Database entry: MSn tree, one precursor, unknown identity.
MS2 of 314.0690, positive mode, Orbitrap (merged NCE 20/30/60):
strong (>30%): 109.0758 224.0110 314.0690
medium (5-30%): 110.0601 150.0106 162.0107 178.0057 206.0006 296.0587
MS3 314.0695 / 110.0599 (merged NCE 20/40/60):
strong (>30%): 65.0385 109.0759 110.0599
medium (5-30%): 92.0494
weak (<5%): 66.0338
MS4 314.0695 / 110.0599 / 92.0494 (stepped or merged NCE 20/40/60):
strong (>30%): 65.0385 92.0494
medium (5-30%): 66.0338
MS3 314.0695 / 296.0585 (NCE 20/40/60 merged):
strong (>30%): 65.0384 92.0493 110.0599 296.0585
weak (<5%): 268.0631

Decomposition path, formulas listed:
C16H13ClN3O2+, minus H2O gives C16H11ClN3O+
Adduct:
[M+H]+
Suggest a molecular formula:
C16H12ClN3O2
Which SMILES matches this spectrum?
Cc1cccnc1NC(=O)c1c[nH]c2c(Cl)cccc2c1=O
